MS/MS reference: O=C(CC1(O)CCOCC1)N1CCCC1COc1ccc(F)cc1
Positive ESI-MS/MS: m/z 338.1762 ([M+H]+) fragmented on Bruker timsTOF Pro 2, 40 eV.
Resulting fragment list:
{"ions": [[82.0658, 0.50], [83.0734, 0.24], [84.0814, 0.43], [95.0296, 0.16], [109.0454, 0.05], [110.0605, 0.53], [123.0605, 0.04], [125.0400, 0.13], [149.0769, 0.05], [151.0558, 0.13], [177.0715, 0.13], [178.1233, 0.13], [194.0980, 0.35], [196.1138, 0.31], [208.1335, 0.10], [222.0929, 1.00]]}
Collision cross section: 178.8
